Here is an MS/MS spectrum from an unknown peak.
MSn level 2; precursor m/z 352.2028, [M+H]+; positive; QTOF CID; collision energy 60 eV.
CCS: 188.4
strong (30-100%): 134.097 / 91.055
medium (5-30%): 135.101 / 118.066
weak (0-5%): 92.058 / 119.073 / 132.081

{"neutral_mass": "351.1947", "precursor_ion": "C21H26N3O2+", "fragments": "134.097 C9H12N+; 118.066 C8H8N+; 91.055 C7H7+", "diagnostic_ions": "91.055 = benzyl/tropylium", "formula": "C21H25N3O2", "rdbe": "11", "groups": "amide, lactam, tertiary amine, benzene ring", "smiles": "CN(C)C(C(=O)NC1CCN(Cc2ccccc2)C1=O)c1ccccc1"}
